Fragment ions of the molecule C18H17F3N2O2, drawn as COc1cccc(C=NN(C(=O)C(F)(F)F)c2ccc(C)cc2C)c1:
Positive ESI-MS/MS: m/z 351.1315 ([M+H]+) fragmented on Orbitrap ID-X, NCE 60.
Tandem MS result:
strong (>30%): 91.054 [C7H7+] 95.049 [C6H7O+] 109.065 [C7H9O+] 121.065 136.076 [C8H10NO+]
medium (5-30%): 93.070 [C7H9+] 94.041 [C6H6O+] 103.054 [C8H7+] 105.070 [C8H9+] 147.068 [C9H9NO+] 148.076 [C9H10NO+] 196.057 [C10H8F2NO+]
